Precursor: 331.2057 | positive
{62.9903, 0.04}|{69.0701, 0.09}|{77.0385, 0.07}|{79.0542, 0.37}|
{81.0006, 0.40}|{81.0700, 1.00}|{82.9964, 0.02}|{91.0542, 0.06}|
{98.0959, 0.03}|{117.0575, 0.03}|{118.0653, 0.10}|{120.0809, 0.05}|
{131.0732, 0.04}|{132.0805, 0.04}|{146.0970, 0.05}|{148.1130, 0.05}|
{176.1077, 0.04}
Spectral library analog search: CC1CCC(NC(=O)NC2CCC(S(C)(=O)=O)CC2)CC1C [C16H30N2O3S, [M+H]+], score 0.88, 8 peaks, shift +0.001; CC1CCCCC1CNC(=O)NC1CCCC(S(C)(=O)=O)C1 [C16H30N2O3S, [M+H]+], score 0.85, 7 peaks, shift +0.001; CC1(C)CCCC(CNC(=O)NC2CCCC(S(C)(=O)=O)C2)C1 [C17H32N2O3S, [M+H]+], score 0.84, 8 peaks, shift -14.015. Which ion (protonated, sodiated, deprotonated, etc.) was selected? [M+H]+. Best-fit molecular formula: C16H30N2O3S. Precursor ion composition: C16H31N2O3S+. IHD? 3. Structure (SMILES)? O=C(NC1CCC(S(C)(=O)=O)CC1)NC1CCCCC1CC. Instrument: Bruker timsTOF Pro 2. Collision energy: 60 eV. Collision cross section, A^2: 181.5.
